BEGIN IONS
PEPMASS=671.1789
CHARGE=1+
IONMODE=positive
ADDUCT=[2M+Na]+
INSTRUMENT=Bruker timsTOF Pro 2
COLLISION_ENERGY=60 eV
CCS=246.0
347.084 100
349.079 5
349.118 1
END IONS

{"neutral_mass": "324.0944", "formula": "C15H17FN2O3S"}
